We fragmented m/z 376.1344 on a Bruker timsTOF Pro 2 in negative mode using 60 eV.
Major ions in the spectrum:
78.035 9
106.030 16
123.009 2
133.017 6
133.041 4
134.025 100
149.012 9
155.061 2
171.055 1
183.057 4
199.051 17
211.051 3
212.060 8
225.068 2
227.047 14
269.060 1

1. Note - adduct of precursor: [M-H]-
2. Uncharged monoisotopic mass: 377.1409
3. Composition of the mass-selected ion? C18H22N3O4S-
4. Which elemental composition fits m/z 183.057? C11H7N2O-
5. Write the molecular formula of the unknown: C18H23N3O4S
6. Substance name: N-[3-(diethylsulfamoyl)-4-ethoxyphenyl]pyridine-3-carboxamide
7. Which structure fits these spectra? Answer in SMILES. CCOc1ccc(NC(=O)c2cccnc2)cc1S(=O)(=O)N(CC)CC
